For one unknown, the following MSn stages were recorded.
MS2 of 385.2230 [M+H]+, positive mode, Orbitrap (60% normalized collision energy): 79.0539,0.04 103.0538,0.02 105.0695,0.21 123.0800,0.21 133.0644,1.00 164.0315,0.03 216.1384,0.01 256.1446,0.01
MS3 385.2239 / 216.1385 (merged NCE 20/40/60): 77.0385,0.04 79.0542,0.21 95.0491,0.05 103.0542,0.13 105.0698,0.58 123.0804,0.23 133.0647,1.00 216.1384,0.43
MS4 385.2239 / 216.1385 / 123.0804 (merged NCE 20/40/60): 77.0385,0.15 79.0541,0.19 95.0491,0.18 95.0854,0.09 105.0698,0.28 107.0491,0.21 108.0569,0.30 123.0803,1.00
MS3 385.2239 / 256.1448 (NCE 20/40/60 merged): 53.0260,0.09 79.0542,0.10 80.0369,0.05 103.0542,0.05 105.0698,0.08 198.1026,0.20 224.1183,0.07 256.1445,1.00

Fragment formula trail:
C21H29N4O3+, minus C7H11N3O2 gives C14H18NO+
Q: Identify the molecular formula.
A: C21H28N4O3
Q: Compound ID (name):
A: 1-(3,5-dimethylbenzoyl)-N-[1-(2-methoxyethyl)-1H-pyrazol-3-yl]piperidine-3-carboxamide
Q: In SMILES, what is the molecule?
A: C1CCN(C(=O)c2cc(C)cc(C)c2)CC1C(=O)Nc1ccn(CCOC)n1
